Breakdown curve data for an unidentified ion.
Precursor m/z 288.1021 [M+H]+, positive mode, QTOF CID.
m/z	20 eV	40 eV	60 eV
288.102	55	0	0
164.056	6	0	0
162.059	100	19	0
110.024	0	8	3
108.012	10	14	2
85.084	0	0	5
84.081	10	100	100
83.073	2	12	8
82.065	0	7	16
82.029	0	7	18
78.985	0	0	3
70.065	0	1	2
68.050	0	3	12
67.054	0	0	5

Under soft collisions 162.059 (C6H12NO2S+) leads; under hard collisions 84.081 (C5H10N+) leads.
1. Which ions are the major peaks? 162.059 C6H12NO2S+; 108.012 C2H6NO2S+; 84.081 C5H10N+; 83.073 C5H9N+; 82.065 C5H8N+; 82.029 C4H4NO+; 68.050 C4H6N+
2. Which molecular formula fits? C11H17N3O4S
3. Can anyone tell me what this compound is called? N-(1-methanesulfonylpiperidin-3-yl)-3-methyl-1,2-oxazole-5-carboxamide
4. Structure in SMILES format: Cc1cc(C(=O)NC2CCCN(S(C)(=O)=O)C2)on1
